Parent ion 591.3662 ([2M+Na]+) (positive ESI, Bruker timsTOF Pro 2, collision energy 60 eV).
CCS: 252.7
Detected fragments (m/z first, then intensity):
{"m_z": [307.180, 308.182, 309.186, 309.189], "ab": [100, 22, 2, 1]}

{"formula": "C18H24N2O"}
